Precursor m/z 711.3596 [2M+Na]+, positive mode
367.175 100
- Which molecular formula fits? C18H24N4O3
- What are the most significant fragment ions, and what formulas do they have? 367.175 C18H24N4NaO3+
- Instrument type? Bruker timsTOF Pro 2
- Which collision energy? 40 eV
- Collision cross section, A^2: 265.8
